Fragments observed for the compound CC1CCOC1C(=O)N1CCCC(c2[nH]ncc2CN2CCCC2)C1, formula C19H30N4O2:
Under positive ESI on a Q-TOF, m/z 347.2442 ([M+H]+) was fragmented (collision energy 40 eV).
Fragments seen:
> 30 %: 164.1193. 5–30 %: 85.0660, 72.0823. ≤ 5 %: 276.1715, 248.1771, 166.1344, 135.0930, 84.0821.
CCS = 178.7
